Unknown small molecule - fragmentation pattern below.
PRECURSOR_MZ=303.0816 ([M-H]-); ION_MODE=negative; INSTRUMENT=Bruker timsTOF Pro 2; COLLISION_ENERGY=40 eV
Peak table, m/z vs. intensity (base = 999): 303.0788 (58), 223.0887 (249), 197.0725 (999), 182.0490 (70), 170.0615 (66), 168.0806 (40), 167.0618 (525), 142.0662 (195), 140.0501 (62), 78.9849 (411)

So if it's [M-H]-, the molecule itself is 303.0816 + 1.0073 = 304.0889 Da.
Mass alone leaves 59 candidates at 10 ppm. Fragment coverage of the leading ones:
C8H22ClN4O2PS -0.3 ppm, 97%
C7H18ClFN6O2S +1.4 ppm, 97%
C15H16N2O3S +2.3 ppm, 100%
C10H17ClN6OS +5.2 ppm, 98%
C9H17N6O2PS +5.7 ppm, 100%
Fragment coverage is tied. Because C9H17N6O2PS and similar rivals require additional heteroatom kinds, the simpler C15H16N2O3S is chosen (+2.3 ppm; RDBE 9).
Fragment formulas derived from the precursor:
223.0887 C14H11N2O-, loss of CH4O2S
197.0725 C12H9N2O-, loss of C3H6O2S
182.0490 C11H6N2O-, loss of C4H9O2S
170.0615 C11H8NO-, loss of C4H7NO2S
167.0618 C11H7N2-, loss of C4H8O3S
142.0662 C10H8N-, loss of C5H7NO3S
78.9849 CH3O2S-, loss of C14H12N2O
Structure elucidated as CS(=O)(=O)C1CN(C(=O)c2c[nH]cc2-c2ccccc2)C1; its formula is C15H16N2O3S.
